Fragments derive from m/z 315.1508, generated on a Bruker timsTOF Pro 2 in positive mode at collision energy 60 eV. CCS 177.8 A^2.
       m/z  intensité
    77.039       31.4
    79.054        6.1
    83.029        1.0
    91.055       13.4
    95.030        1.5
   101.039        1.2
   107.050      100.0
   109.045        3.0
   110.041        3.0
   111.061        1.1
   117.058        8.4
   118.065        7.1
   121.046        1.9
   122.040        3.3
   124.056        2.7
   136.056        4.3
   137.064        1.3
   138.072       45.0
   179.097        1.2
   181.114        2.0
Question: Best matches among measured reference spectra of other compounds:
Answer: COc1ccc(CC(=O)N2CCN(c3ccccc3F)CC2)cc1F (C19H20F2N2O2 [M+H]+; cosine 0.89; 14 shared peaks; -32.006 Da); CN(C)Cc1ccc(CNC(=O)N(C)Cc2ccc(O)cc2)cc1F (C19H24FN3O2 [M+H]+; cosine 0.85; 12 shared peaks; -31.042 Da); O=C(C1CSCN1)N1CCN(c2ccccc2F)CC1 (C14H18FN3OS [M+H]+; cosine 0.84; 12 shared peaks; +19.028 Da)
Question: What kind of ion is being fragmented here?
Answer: [M+H]+
Question: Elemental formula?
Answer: C18H19FN2O2
Question: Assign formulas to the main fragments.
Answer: 138.072 C8H9FN+; 136.056 C8H7FN+; 118.065 C8H8N+; 117.058 C8H7N+; 107.050 C7H7O+; 91.055 C7H7+; 79.054 C6H7+; 77.039 C6H5+
Question: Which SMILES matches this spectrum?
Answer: Fc1ccccc1N1CCN(C(=O)Cc2ccc(O)cc2)CC1
